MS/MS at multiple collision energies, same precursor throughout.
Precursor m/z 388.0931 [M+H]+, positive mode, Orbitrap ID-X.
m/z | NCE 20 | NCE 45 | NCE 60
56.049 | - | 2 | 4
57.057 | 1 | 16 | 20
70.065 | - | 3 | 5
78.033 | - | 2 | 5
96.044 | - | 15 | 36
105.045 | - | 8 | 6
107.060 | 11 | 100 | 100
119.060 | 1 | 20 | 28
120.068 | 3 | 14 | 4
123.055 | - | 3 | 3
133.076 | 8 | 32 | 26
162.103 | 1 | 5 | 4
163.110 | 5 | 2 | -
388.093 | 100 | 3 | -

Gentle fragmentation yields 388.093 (C16H17F3N3O3S+) as the main ion, while stronger fragmentation makes 107.060 (C6H7N2+) the main ion.
- Fragment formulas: 133.076 C8H9N2+, 120.068 C7H8N2+, 119.060 C7H7N2+, 107.060 C6H7N2+, 57.057 C3H7N+
- Which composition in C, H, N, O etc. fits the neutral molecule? C16H16F3N3O3S
- Output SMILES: CN(C1CN(c2ccccn2)C1)S(=O)(=O)c1ccccc1OC(F)(F)F
